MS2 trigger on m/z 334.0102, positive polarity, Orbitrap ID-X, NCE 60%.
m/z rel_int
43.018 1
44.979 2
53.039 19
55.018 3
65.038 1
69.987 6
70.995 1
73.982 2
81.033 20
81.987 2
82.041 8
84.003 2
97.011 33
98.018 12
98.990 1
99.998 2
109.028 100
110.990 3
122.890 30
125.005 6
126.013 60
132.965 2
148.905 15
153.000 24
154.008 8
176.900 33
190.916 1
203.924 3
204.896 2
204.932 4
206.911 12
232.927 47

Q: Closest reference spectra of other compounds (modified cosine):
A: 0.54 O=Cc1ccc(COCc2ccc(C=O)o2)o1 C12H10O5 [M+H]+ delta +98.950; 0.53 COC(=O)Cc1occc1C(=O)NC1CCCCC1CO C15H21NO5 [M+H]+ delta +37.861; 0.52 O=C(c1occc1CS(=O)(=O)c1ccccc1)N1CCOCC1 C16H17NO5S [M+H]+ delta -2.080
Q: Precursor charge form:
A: [M+H]+
Q: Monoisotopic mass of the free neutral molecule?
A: 333.0034
Q: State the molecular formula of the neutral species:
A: C12H16BrNO3S
Q: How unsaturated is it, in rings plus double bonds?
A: 5
Q: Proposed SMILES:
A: Brc1sc(CNCC2CCOC2)c2c1OCCO2
